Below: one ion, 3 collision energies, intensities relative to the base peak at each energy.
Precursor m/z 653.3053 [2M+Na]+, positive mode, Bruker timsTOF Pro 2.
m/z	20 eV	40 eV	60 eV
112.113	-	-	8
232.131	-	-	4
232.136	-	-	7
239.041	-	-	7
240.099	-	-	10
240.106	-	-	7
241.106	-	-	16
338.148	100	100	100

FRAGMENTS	338.148 C17H21N3NaO3+
FORMULA	C17H21N3O3
SMILES	CC1CCN(C(=O)c2ccccc2OCc2noc(C)n2)CC1
NAME	4-methyl-1-{2-[(5-methyl-1,2,4-oxadiazol-3-yl)methoxy]benzoyl}piperidine
